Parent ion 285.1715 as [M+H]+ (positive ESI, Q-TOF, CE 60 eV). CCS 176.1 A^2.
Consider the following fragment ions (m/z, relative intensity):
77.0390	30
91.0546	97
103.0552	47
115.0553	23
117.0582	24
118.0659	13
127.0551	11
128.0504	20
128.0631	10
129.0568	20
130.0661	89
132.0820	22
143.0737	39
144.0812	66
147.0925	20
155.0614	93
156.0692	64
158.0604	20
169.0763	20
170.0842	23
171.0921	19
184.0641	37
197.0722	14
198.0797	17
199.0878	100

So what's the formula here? C16H20N4O
Name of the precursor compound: 5-methyl-1-(2-methylphenyl)-N-(pyrrolidin-3-yl)-1H-pyrazole-4-carboxamide
SMILES: Cc1ccccc1-n1ncc(C(=O)NC2CCNC2)c1C
